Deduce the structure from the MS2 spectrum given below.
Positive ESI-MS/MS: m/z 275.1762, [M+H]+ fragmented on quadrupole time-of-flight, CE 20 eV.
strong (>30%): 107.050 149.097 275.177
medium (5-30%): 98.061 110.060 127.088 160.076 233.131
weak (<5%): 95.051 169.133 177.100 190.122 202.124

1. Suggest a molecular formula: C16H22N2O2
2. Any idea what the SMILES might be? CCc1ncc(CNCc2ccc(OC(C)C)cc2)o1
